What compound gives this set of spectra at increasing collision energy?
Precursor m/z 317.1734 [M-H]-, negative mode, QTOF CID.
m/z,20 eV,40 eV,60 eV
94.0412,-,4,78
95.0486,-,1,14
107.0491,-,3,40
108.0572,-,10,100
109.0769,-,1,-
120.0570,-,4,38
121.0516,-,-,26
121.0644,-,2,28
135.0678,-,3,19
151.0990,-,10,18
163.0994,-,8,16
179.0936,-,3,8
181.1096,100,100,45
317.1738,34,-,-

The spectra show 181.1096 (C8H13N4O-) as the strongest signal at low energy, with 108.0572 (C5H6N3-) taking its place at high energy.
formula: C15H22N6O2
smiles: Cc1cc(C)n(CC(=O)N(C)CC2OCCC2c2ncn[nH]2)n1
